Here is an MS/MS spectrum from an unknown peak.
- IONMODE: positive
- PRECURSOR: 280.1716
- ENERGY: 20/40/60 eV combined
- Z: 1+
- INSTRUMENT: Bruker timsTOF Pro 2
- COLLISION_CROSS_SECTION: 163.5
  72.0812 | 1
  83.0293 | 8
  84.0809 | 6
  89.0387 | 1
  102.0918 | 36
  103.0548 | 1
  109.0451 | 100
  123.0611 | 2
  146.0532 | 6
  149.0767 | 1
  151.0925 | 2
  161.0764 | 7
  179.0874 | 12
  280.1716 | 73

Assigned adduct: [M+H]+. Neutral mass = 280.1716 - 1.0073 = 279.1643 Da.
Tolerance 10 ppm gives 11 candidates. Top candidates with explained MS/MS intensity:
C16H22FNO2 +3.1 ppm, 100%
C8H21N7O4 -4.2 ppm, 24%
C16H25NOS -4.9 ppm, 25%
C19H21NO +7.2 ppm, 25%
C9H19F2N7O +8.6 ppm, 43%
The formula C16H22FNO2 best accounts for the observed fragments, at +3.1 ppm and RDBE 6.
Going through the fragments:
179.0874 C11H12FO+, loss of C5H11NO
161.0764 C11H10F+, loss of C5H13NO2
146.0532 C10H7F+, loss of C6H16NO2
109.0451 C7H6F+, loss of C9H17NO2; fluorobenzyl
102.0918 C5H12NO+, loss of C11H11FO
84.0809 C5H10N+, loss of C11H13FO2
Fragmentation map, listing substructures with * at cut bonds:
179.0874 *C(=O)CC(C)Cc1cccc(F)c1
109.0451 *Cc1cccc(F)c1
102.0918 *N1CC(C(C)O)C1
84.0809 *C(C)C1CN(*)C1
Confirmed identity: 4-(3-fluorophenyl)-1-[3-(1-hydroxyethyl)azetidin-1-yl]-3-methylbutan-1-one, C16H22FNO2, CC(CC(=O)N1CC(C(C)O)C1)Cc1cccc(F)c1
Isomers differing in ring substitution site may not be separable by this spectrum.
